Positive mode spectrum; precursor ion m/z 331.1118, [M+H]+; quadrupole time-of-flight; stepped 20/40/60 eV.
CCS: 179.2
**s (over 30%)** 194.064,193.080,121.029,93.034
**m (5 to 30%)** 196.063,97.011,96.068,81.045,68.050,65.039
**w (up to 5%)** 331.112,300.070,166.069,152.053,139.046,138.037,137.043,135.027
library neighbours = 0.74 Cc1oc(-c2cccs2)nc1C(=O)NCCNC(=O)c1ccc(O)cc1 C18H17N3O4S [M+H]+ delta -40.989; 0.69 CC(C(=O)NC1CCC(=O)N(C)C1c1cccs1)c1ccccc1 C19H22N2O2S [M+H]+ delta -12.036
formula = C17H18N2O3S
fragments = 194.064 C10H12NOS+; 193.080 C10H13N2S+; 121.029 C7H5O2+; 97.011 C5H5S+; 93.034 C6H5O+
groups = amide; lactam; phenol; benzene ring; thiophene
smiles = c1(C2C(NC(=O)c3cccc(O)c3)CCC(=O)N2C)cccs1
name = 3-hydroxy-N-[1-methyl-6-oxo-2-(thiophen-2-yl)piperidin-3-yl]benzamide
